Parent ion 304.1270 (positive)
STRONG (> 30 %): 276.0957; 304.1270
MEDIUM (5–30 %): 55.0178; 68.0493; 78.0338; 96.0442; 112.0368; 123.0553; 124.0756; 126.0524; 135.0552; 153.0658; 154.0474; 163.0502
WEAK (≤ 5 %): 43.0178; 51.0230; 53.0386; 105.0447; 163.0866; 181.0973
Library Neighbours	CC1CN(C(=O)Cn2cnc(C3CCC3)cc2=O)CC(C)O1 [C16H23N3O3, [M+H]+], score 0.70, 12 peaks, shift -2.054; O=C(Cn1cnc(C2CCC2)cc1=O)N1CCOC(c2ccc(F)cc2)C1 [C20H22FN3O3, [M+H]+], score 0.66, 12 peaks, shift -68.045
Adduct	[M+H]+
Candidate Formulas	C13H16F3N3O2 (+0.9 ppm), C15H20ClF2NO (-1.4 ppm), C18H19ClFN (+2.4 ppm), C10H17F4N3O3 (-2.9 ppm), C9H18N7O3P (-3.8 ppm); 17 CHNOPSFCl formulas within 5 ppm
Formula	C13H16F3N3O2
Neutral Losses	C2H4 (ethylene) to 276.0957
Rdbe	6
Smiles	CN(CC(F)(F)F)C(=O)Cn1cnc(C2CCC2)cc1=O
Instrument	Orbitrap ID-X, MSn scans merged into one pseudo-MS2
Collision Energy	NCE 20/40/45/60 merged
